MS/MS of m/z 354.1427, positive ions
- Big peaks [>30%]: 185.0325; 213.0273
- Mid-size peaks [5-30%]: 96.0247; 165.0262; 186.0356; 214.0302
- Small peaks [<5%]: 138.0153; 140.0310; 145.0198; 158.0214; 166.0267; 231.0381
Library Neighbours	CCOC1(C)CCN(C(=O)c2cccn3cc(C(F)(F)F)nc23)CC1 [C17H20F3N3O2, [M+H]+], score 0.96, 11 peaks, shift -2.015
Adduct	[M+H]+
Neutral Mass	353.1351
Candidate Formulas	C17H18F3N3O2 (+0.9 ppm), C12H16FN9O3 (-1.7 ppm), C17H21F2N3OS (-5.4 ppm); 66 CHNOPSFCl formulas within 10 ppm
Formula	C17H18F3N3O2
Smiles	n1c(C(F)(F)F)cn2cccc(C(=O)N3CC(C)(C)C4COCC43)c12
Instrument	Bruker timsTOF Pro 2
Collision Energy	60 eV
Ccs	178.1
